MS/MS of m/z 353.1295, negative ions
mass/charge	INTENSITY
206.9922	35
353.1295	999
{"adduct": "[M+Cl]-", "candidate_formulas": "C15H19FN6O (-1.1 ppm), C20H21F3 (+1.8 ppm), C14H26N2O4S (-3.9 ppm), C10H22N8O2S (+4.6 ppm), C12H20F2N6O2 (-4.7 ppm); 16 CHNOPSFCl formulas within 5 ppm", "formula": "C15H19FN6O", "instrument": "Orbitrap ID-X", "collision_energy": "merged NCE 15/20/60"}
